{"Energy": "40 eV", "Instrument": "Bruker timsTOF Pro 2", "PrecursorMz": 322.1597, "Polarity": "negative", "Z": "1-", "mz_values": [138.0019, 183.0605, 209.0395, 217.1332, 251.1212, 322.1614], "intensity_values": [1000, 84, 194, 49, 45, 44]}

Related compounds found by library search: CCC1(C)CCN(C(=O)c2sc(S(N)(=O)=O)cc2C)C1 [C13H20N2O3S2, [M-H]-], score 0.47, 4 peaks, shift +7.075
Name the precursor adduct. [M-H]-
Candidate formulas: C16H25N3O2S (+0.7 ppm), C13H26FN3O3S (-2.8 ppm), C17H26NO3P (+6.0 ppm), C8H21F4N7O2 (-7.1 ppm), C14H24F3N3S (+8.3 ppm); 27 CHNOPSFCl formulas within 10 ppm
Which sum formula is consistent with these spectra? C16H25N3O2S
Which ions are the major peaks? 209.0395 C9H9N2O2S-; 183.0605 C8H11N2OS-; 138.0019 C6H4NOS-
Contained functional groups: amide; urea; thiophene; long alkyl chain
Any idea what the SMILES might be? C(=O)(Nc1cc(C(=O)NCC)sc1C)N1CCCCCCC1
Which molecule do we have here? N-[5-(ethylcarbamoyl)-2-methylthiophen-3-yl]azocane-1-carboxamide
